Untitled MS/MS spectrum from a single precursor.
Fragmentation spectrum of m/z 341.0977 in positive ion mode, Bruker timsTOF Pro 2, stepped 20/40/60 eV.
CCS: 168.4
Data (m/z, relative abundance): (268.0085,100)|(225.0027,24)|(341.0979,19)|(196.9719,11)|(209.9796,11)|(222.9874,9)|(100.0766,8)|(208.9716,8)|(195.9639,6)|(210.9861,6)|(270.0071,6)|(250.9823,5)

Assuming [M+H]+, what neutral mass results? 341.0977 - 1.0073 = 340.0904 Da.
Allowing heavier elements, C14H21BrN4O fits at +1.6 ppm (RDBE 6).
Explained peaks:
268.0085 C10H11BrN3O+, loss of diethylamine (C4H11N)
225.0027 C9H10BrN2+, loss of C5H12N2O
222.9874 C9H8BrN2+, loss of C5H14N2O
209.9796 C8H7BrN2+, loss of C6H15N2O
196.9719 C7H6BrN2+, loss of C7H16N2O
Putative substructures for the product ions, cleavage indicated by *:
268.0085 *C(=O)N1CCCC(c2ncc(Br)cn2)C1
225.0027 *CCCC(C*)c1ncc(Br)cn1
222.9874 *CCCC(C*)c1ncc(Br)cn1
Verdict: CCN(CC)C(=O)N1CCCC(c2ncc(Br)cn2)C1 (formula C14H21BrN4O).
